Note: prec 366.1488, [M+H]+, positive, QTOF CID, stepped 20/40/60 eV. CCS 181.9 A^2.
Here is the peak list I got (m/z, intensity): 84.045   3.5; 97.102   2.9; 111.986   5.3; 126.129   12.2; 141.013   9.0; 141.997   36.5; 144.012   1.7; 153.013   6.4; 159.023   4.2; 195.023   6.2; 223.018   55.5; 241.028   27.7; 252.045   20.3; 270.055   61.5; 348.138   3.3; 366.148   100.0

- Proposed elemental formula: C17H23N3O4S
- Elucidated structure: O=C(O)c1csc(CNC(=O)C2CC(=O)N(C3CCCCCC3)C2)n1
